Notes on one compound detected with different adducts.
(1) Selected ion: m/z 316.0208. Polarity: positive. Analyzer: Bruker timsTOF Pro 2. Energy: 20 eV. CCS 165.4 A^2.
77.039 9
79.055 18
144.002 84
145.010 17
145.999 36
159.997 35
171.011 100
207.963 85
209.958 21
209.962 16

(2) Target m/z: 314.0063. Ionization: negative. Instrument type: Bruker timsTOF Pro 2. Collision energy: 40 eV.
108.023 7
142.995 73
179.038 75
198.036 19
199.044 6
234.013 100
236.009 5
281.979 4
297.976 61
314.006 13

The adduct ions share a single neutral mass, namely 315.0135 from 316.0208 as [M+H]+, 315.0136 from 314.0063 as [M-H]-.
{"formula": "C13H11ClFNO3S", "fragments": "from the [M-H]- precursor, 297.976 C12H6ClFNO3S-; 281.979 C12H6ClFNO2S-", "smiles": "O=S(=O)(Nc1ccc(F)c(Cl)c1)c1ccccc1OC"}
